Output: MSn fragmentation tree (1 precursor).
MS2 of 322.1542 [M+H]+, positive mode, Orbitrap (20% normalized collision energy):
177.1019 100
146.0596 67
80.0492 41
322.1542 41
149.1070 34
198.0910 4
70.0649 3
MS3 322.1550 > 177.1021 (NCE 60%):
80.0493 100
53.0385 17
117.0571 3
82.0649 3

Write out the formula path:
C19H20N3O2+ -(C9H7NO)-> C10H13N2O+
FORMULA: C19H19N3O2
SMILES: O=C(Cn1cccc1)N1CCC(Oc2ccc3ccccc3n2)C1
